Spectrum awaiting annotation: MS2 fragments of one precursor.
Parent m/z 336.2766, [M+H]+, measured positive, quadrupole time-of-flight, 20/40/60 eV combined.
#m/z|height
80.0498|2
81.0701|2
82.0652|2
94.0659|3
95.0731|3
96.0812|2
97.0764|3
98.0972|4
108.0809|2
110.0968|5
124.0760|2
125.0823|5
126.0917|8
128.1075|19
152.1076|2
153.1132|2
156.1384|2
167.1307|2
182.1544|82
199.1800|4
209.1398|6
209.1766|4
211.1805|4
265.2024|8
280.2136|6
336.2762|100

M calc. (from [M+H]+): 336.2766 - 1.0073 = 335.2693 Da
Exam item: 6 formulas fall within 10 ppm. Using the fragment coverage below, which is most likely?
C15H34FN5O2 -1.0 ppm, 17%
C18H33N5O +2.4 ppm, 95%
C16H38N3O2P -2.5 ppm, 16%
C15H37N5OS -7.6 ppm, 14%
Going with C18H33N5O here - most fragments fit it, +2.4 ppm off, RDBE 5.
Annotated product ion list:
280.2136 C14H26N5O+, loss of butene (C4H8)
265.2024 C14H25N4O+, loss of C4H9N
182.1544 C11H20NO+, loss of C7H14N4
128.1075 C7H14NO+, loss of C11H20N4
126.0917 C7H12NO+, loss of C11H22N4
Suggested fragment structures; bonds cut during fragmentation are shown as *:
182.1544 *CCN(CC(*)(C)C)C(=O)C(C)(C)C
Everything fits CC(C)(C)C(=O)N1CCN(Cc2cn(C(C)(C)C)nn2)C(C)(C)C1, a C18H33N5O molecule.
